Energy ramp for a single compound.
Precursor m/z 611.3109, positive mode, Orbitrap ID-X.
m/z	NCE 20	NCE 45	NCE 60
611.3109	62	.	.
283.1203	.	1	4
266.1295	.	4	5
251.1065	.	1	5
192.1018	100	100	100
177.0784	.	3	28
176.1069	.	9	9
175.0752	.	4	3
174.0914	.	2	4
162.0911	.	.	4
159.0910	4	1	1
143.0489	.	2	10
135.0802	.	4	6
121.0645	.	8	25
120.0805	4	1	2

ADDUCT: [M+H]+
FRAGMENTS: 192.1018 C11H14NO2+, 177.0784 C10H11NO2+, 143.0489 C10H7O+, 121.0645 C8H9O+
FORMULA: C37H42N2O6
SMILES: c1(Oc2cc(CC3c4cc(O)c(OC)cc4CCN3C)ccc2O)cc2c(cc1OC)CCN(C)C2Cc1ccc(OC)cc1
NAME: Isoliensinine
MAIN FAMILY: Nelumbonaceae
